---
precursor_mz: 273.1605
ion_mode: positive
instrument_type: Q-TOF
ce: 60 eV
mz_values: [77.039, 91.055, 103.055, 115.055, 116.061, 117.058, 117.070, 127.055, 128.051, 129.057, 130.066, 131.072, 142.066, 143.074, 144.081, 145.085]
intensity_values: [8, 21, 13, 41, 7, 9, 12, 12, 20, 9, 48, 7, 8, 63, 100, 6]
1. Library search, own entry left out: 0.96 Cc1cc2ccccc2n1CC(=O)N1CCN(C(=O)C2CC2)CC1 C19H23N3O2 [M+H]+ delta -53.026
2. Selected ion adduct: [M+H]+
3. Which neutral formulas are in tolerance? C11H23F3N2S (-0.7 ppm), C7H22FN6O2P (+2.3 ppm), C16H20N2O2 (+2.7 ppm), C13H24ClF3 (+5.0 ppm), C13H24N2O2S (-9.6 ppm); 14 CHNOPSFCl formulas within 10 ppm
4. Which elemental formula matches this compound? C16H20N2O2
5. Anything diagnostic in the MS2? 77.039 = phenyl
6. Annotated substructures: amide, benzene ring, indole, morpholine
7. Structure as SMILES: Cc1cc2ccccc2n1CC(=O)N1CCOC(C)C1
8. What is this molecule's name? 2-(2-methyl-1H-indol-1-yl)-1-(2-methylmorpholin-4-yl)ethan-1-one
